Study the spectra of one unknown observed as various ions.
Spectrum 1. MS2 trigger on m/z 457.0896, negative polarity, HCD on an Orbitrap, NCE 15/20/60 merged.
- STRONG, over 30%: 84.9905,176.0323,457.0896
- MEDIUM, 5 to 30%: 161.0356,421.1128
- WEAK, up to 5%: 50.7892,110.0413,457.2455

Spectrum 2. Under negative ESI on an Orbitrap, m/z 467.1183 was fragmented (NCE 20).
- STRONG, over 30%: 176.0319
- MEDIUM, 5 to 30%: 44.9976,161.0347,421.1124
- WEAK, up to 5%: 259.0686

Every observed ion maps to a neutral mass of 422.1202 from 457.0896 as [M+Cl]-, 422.1201 from 467.1183 as [M+HCOO]-.
Q: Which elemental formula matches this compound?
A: C19H17F3N4O4
Q: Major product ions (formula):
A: from the [M+HCOO]- precursor, 421.1124 C19H16F3N4O4-
Q: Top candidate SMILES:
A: c1cc(=O)n(CCCNC(=O)Nc2ccc(OC(F)(F)F)cc2)nc1-c1ccco1
